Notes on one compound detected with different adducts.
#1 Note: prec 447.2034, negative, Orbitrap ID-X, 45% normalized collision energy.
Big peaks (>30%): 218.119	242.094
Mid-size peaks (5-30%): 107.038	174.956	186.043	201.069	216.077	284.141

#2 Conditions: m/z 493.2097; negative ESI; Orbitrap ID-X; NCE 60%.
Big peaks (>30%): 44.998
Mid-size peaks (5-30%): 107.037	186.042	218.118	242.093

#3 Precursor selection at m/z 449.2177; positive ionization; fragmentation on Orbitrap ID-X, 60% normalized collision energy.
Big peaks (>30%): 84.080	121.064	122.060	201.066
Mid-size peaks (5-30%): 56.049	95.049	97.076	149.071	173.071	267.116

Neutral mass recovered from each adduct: 448.2107 from 447.2034 as [M-H]-, 448.2115 from 493.2097 as [M+HCOO]-, 448.2104 from 449.2177 as [M+H]+.
Formula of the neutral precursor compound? C25H28N4O4
Which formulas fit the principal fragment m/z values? from the [M+HCOO]- precursor, 242.093 C13H12N3O2-, 218.118 C13H16NO2-
Identify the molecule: 1-[1-(4-METHOXYPHENYL)-6-OXO-1,6-DIHYDROPYRIDAZIN-3-YL]-N-[(3-METHOXYPHENYL)METHYL]PIPERIDINE-3-CARBOXAMIDE
Inferred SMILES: O=c1ccc(N2CCCC(C(=O)NCc3cccc(OC)c3)C2)nn1-c1ccc(OC)cc1
